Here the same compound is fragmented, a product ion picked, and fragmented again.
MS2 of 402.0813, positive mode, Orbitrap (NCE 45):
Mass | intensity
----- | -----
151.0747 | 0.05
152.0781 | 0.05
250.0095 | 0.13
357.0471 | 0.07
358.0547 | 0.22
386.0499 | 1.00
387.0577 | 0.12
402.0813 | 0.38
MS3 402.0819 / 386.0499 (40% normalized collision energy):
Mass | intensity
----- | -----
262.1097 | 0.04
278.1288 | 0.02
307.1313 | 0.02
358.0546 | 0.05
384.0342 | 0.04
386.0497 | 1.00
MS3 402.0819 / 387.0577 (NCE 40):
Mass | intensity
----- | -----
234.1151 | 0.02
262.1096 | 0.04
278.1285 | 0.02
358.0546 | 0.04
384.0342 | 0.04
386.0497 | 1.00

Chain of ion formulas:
C19H21BrN3O2+, minus CH4 gives C18H17BrN3O2+
C19H21BrN3O2+, minus CH3 gives C18H18BrN3O2+
1. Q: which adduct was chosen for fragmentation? [M+H]+
2. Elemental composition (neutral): C19H20BrN3O2
3. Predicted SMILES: COc1ccc(Nc2cc(C)nc3c(C)cc(Br)c(N)c23)cc1OC
